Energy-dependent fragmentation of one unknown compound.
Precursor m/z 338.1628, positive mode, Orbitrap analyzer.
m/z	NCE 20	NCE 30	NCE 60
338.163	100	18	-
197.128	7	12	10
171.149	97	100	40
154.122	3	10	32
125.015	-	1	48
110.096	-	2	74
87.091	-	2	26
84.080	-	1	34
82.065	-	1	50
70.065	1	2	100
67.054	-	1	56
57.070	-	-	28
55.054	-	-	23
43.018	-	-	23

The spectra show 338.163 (C17H25ClN3O2+) as the strongest signal at low energy, with 70.065 (C4H8N+) taking its place at high energy.
adduct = [M+H]+
fragments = 197.128 C10H17N2O2+, 171.149 C9H19N2O+, 154.122 C9H16NO+, 125.015 C7H6Cl+, 110.096 C7H12N+, 87.091 C4H11N2+, 84.080 C5H10N+, 82.065 C5H8N+
formula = C17H24ClN3O2
smiles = O=C(NCc1ccc(Cl)cc1)NC1CCN(C2CCOCC2)C1
